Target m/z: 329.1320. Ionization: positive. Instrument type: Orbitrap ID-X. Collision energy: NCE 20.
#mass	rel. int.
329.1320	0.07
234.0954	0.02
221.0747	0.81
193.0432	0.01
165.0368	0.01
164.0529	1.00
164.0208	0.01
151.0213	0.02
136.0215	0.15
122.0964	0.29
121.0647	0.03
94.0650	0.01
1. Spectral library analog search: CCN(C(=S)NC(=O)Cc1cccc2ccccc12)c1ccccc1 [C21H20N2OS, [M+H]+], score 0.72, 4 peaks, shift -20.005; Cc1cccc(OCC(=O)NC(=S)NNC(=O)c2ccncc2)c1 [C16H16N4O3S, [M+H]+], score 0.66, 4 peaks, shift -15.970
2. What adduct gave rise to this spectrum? [M+H]+
3. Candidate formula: C18H20N2O2S
4. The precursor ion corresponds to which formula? C18H21N2O2S+
5. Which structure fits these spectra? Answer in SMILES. CCN(C(=S)NC(=O)COc1ccc(C)cc1)c1ccccc1
